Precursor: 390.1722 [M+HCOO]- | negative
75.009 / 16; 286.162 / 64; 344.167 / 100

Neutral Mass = 345.1740
Formula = C20H24FNO3
Fragments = 344.167 C20H23FNO3-, 286.162 C18H21FNO-
Smiles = Cc1cc(C)cc(OCC(=O)NCC(CO)Cc2ccc(F)cc2)c1
Instrument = Bruker timsTOF Pro 2
Collision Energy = 20 eV
Ccs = 194.1
